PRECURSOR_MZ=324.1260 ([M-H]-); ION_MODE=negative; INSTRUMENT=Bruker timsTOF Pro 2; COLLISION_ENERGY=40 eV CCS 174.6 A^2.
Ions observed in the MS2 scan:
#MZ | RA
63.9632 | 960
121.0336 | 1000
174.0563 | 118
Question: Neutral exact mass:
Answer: 325.1348
Question: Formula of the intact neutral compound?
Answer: C16H23NO4S
Question: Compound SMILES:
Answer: c1cccc2c1OCCC2NC(=O)CCS(=O)(=O)CC(C)C
